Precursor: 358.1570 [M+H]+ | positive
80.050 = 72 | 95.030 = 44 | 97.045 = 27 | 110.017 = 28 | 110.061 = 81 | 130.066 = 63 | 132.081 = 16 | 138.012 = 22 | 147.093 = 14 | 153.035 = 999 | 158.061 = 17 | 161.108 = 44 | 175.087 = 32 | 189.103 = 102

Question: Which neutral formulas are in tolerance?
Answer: C19H20FN3O3 (+2.4 ppm), C14H23N5O4S (+7.4 ppm), C17H28NO3PS (-8.5 ppm), C24H20FNO (-8.9 ppm), C9H24FN9OS2 (-9.0 ppm); 68 CHNOPSFCl formulas within 10 ppm
Question: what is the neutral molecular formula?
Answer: C19H20FN3O3
Question: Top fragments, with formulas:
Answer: 153.035 C8H6FO2+, 95.030 C6H4F+
Question: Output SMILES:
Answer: COc1ccc(F)cc1C(=O)NCC1CC(=O)N(C)C1c1ccncc1
Question: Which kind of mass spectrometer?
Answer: Bruker timsTOF Pro 2
Question: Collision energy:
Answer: 40 eV
Question: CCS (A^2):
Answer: 191.6
